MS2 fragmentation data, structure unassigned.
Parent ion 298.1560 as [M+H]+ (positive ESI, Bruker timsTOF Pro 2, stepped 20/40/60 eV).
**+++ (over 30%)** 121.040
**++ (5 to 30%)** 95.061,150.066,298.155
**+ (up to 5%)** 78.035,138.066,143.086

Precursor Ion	C17H20N3O2+
Fragments	150.066 C7H8N3O+; 138.066 C6H8N3O+; 121.040 C6H5N2O+; 95.061 C5H7N2+; 78.035 C5H4N+
Formula	C17H19N3O2
Groups	urea; benzene ring; pyridine
Smiles	O=C(NCC1CCOC1c1ccccc1)Nc1cccnc1
